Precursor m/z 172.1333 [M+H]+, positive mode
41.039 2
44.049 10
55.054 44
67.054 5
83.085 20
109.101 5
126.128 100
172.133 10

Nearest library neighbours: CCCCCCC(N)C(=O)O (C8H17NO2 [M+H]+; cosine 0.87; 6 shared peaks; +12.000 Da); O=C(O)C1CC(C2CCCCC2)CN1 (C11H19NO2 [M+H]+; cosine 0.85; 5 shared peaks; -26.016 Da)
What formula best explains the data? C9H17NO2
Precursor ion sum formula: C9H18NO2+
Which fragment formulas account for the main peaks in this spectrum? 126.128 C8H16N+; 83.085 C6H11+; 55.054 C4H7+
Can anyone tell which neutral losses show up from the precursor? CH2O2 (formic acid (or H2O + CO)) to 126.128
Class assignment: Carboxylic acids and derivatives
Notes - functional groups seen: carboxylic acid, primary amine
Give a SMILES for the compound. NC(CC1CCCCC1)C(=O)O
Instrument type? Orbitrap ID-X, MSn scans merged into one pseudo-MS2
Collision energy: NCE 20/30/40/60 merged
